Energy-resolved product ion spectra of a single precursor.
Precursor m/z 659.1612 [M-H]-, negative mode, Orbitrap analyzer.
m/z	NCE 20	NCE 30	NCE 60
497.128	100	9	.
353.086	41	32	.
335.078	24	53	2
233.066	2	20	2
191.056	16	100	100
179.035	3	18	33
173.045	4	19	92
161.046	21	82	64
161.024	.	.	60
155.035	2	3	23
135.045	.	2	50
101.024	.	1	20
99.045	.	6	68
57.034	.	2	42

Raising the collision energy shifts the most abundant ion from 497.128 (C22H25O13-) to 191.056 (C7H11O6-).
Q: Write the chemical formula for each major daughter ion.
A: 497.128 C22H25O13-, 335.078 C16H15O8-, 233.066 C9H13O7-, 191.056 C7H11O6-, 179.035 C9H7O4-, 173.045 C7H9O5-, 161.046 C6H9O5-, 161.024 C9H5O3-
Q: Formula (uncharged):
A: C31H32O16
Q: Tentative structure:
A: CC(O)(CC(=O)O)CC(=O)OC1C(OC(=O)C=Cc2ccc(O)c(O)c2)CC(O)(C(=O)O)CC1OC(=O)C=Cc1ccc(O)c(O)c1
